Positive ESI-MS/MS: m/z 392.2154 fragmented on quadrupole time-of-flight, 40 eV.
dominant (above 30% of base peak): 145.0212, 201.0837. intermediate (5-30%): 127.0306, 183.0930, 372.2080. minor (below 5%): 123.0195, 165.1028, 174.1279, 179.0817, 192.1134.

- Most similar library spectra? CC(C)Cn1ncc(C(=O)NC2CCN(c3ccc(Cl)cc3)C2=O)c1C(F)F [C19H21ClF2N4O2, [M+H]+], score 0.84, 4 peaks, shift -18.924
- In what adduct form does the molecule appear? [M+H]+
- What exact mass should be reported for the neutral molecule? 391.2071
- Possible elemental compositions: C23H31ClFNO (+0.8 ppm), C21H27F2N3O2 (+2.5 ppm), C15H30ClN7O3 (-4.5 ppm), C16H28ClF2N7 (+4.7 ppm), C17H33ClF3NO3 (-5.1 ppm); 64 CHNOPSFCl formulas within 10 ppm
- Empirical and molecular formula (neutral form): C21H27F2N3O2
- Output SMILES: CC(C)Cn1ncc(C(=O)N2CCC(c3ccccc3)C(CO)C2)c1C(F)F
